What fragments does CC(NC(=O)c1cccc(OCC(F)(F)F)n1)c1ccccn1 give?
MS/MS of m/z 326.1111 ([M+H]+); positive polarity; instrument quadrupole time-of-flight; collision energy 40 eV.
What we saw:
| m/z | rel. int. |
|---|---|
| 78.034 | 9 |
| 93.022 | 5 |
| 106.066 | 100 |
| 176.033 | 40 |
| 194.043 | 3 |
| 204.028 | 5 |
